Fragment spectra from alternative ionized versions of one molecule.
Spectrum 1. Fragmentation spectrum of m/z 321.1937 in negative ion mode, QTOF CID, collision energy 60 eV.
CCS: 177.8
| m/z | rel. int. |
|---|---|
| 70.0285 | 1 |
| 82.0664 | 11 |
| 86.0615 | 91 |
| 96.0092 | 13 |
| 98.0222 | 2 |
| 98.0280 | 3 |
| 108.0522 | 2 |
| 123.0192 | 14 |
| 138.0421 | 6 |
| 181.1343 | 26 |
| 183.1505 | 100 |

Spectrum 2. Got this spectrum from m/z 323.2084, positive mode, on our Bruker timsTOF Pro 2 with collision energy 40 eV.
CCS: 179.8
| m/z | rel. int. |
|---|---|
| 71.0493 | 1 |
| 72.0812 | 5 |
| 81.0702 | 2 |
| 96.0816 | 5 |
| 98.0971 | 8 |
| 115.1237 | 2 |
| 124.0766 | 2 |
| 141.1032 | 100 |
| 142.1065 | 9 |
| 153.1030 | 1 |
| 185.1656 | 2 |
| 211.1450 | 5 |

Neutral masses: 322.2010 from 321.1937 as [M-H]-, 322.2011 from 323.2084 as [M+H]+.
Which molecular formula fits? C16H26N4O3. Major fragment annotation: from the [M+H]+ precursor, 211.1450 C11H19N2O2+, 141.1032 C7H13N2O+, 98.0971 C6H12N+, 96.0816 C6H10N+, 72.0812 C4H10N+. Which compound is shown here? N-(3,5-dimethyl-1,2-oxazol-4-yl)-3-[(2-methylpropanamido)methyl]piperidine-1-carboxamide. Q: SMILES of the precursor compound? Cc1noc(C)c1NC(=O)N1CCCC(CNC(=O)C(C)C)C1.
